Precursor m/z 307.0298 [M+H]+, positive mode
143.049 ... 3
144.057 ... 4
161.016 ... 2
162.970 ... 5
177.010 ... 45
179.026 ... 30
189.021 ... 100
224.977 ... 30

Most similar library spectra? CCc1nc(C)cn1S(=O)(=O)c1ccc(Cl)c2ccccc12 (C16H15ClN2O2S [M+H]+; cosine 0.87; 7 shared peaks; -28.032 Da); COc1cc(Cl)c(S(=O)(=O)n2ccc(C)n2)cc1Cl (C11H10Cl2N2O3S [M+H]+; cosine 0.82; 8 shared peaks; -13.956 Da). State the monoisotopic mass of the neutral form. 306.0230. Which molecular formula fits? C14H11ClN2O2S. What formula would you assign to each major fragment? 224.977 C10H6ClO2S+. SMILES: Cc1ccn(S(=O)(=O)c2ccc(Cl)c3ccccc23)n1. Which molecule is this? 1-[(4-chloronaphthalen-1-yl)sulfonyl]-3-methyl-1H-pyrazole. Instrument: Orbitrap ID-X. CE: NCE 30%.
